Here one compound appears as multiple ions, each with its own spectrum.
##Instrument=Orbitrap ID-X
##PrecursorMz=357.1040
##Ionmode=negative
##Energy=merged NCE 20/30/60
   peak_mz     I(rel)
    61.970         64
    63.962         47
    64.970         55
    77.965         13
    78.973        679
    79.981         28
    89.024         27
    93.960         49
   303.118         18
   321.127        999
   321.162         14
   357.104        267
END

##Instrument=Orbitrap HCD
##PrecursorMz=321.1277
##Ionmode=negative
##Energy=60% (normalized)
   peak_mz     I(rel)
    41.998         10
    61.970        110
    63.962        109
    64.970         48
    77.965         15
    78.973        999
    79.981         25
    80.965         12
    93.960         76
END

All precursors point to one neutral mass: 322.1346 from 357.1040 as [M+Cl]-, 322.1350 from 321.1277 as [M-H]-.
FORMULA: C16H22N2O3S
FRAGMENTS: from the [M+Cl]- precursor, 321.127 C16H21N2O3S-; 78.973 HNO2S-; 64.970 HO2S-; 63.962 O2S-; 61.970 NOS-
SMILES: NS(=O)(=O)Cc1cccc(C(=O)NC2CC23CCCCC3)c1
